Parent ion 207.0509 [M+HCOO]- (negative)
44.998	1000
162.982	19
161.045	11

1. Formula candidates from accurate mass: C6H10O5 (-0.8 ppm)
2. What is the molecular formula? C6H10O5
3. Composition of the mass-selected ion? C7H11O7-
4. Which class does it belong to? Organoheterocyclic compounds > Oxepanes
5. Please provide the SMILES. OC1C(O)C(O)C2OC2C1O
6. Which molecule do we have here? conduritol b epoxide
7. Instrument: Orbitrap ID-X
8. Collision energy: NCE 20
